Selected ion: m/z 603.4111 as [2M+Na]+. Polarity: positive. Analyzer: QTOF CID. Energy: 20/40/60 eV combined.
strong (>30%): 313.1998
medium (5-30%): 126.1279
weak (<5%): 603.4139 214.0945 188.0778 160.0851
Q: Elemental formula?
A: C16H26N4O
Q: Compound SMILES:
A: Cc1c(C2CC2)n[nH]c1NC(=O)C(C)N1CCCCCC1
